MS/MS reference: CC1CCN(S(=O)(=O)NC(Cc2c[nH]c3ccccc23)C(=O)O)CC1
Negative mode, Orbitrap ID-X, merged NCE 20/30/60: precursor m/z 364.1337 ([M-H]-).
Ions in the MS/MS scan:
strong (>30%): 63.9619 64.9697 157.0764 265.0281
medium (5-30%): 79.9568 128.0500 130.0655 144.0447 221.0384 364.1312
weak (<5%): 77.9650 132.0457 155.0611 237.0324
